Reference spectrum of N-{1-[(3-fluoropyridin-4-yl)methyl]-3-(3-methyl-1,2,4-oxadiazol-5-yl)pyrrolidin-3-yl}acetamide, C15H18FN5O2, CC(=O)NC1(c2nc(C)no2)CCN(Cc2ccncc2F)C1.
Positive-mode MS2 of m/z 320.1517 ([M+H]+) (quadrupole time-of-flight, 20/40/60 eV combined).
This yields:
30-100%: 320.153 [C15H19FN5O2+]. 5-30%: 83.026 110.041 [C6H5FN+] 139.068 [C7H8FN2+] 177.083 [C10H10FN2+] 194.110 [C10H13FN3+] 236.120 [C12H15FN3O+] 261.116 [C13H14FN4O+] 278.142 [C13H17FN5O+]. 0-5%: 111.049 [C6H6FN+] 112.056 [C6H7FN+] 164.083.
Collision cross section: 173.2
